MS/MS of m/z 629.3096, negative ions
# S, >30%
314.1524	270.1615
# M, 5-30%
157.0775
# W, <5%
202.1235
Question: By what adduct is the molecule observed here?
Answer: [2M-H]-
Question: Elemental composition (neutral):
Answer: C17H21N3O3
Question: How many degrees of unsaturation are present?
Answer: 9
Question: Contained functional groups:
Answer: carboxylic acid, amide, benzene ring, pyrazole
Question: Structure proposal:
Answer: CCC(C)C(NC(=O)c1ccc(Cn2cccn2)cc1)C(=O)O
Question: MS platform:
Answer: Bruker timsTOF Pro 2
Question: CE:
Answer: 40 eV
Question: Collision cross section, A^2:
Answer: 255.3
